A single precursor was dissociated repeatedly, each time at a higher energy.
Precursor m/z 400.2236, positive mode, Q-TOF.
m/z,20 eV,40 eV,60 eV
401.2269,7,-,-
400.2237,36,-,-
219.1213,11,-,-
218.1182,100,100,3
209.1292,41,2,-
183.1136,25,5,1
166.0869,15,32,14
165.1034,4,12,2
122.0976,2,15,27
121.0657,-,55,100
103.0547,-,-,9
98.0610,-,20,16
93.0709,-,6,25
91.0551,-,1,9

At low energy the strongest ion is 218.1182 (C13H16NO2+), but at high energy 121.0657 (C8H9O+) outgrows it.
adduct	[M+H]+
fragments	218.1182 C13H16NO2+, 209.1292 C11H17N2O2+, 183.1136 C9H15N2O2+, 166.0869 C9H12NO2+, 165.1034 C9H13N2O+, 122.0976 C8H12N+, 121.0657 C8H9O+, 98.0610 C5H8NO+
formula	C22H29N3O4
smiles	CC(NC(=O)N1CC2CC3CC2C1C3O)c1ccc(OCC(=O)NC2CC2)cc1
